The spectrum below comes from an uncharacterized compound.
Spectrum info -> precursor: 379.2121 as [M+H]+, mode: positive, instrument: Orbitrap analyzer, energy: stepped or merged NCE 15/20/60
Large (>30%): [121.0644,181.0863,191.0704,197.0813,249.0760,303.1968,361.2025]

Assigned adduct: [M+H]+. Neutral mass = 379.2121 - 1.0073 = 378.2048 Da.
5 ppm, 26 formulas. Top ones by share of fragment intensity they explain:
C14H30N6O4S -0.3 ppm, 79%
C21H30O6 +1.5 ppm, 89%
C11H28F2N6O6 +2.6 ppm, 78%
Final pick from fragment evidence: C21H30O6, at +1.5 ppm, RDBE 7.
My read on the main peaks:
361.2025 C21H29O5+, loss of water (H2O)
303.1968 C19H27O3+, loss of C2H4O3
249.0760 C13H13O5+, loss of C8H18O
197.0813 C10H13O4+, loss of C11H18O2
181.0863 C10H13O3+, loss of C11H18O3
Structural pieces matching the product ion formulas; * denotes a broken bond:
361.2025 *C(=O)C(=CC1=C(C)C(=O)C(OC)=C(OC)C1=O)CCCCCCCCC
Correct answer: CCCCCCCCCC(=CC1=C(C)C(=O)C(OC)=C(OC)C1=O)C(=O)O with formula C21H30O6
